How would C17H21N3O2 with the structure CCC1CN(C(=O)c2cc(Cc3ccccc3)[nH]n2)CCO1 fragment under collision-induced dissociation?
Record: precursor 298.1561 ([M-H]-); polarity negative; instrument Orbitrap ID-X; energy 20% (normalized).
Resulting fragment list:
157.077(15) [C10H9N2-] 201.066(27) 298.156(100) [C17H20N3O2-]
